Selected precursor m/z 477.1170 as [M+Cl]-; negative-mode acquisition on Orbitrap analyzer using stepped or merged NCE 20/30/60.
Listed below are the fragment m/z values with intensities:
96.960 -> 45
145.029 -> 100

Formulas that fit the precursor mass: C20H26O11 (+0.2 ppm), C22H23FN4O3S (+0.2 ppm), C12H24F2N10O2S2 (-3.9 ppm), C14H28ClN6O6P (-4.6 ppm); 122 CHNOPSFCl formulas within 5 ppm
From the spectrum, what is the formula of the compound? C20H26O11
Report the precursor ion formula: C20H26ClO11-
Rings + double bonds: 8
npclassifier: Shikimates and Phenylpropanoids / Phenylpropanoids (C6-C3) / Cinnamic acids and derivatives
Assigned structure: CC(=O)OCC(COC(=O)C=Cc1ccc(O)cc1)OC1OC(CO)C(O)C(O)C1O
Proper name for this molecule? Regaloside B
Q: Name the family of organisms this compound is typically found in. Liliaceae
